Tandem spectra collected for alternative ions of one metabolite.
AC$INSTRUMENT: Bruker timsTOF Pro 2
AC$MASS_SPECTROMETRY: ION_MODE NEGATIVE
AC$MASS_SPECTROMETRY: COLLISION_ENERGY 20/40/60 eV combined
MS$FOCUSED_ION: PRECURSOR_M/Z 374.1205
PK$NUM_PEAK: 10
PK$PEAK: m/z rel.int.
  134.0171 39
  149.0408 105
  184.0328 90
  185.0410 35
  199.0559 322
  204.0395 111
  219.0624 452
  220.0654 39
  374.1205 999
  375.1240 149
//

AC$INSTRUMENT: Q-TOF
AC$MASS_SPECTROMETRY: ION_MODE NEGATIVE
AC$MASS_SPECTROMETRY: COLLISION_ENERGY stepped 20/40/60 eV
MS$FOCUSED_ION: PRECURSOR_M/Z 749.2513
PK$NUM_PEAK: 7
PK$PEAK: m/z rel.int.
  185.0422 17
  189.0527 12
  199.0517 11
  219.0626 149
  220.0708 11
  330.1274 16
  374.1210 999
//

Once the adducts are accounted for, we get 375.1278 from 374.1205 as [M-H]-; 375.1293 from 749.2513 as [2M-H]-.
Based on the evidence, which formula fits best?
C20H19F2NO4
What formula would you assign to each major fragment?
from the [M-H]- precursor, 219.0624 C13H9F2O-; 204.0395 C12H6F2O-; 199.0559 C13H8FO-; 184.0328 C12H5FO-; 149.0408 C9H6FO-
Proposed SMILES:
C(=O)(c1ccc(-c2ccc(OC)cc2F)cc1F)N1CCC(C(=O)O)CC1
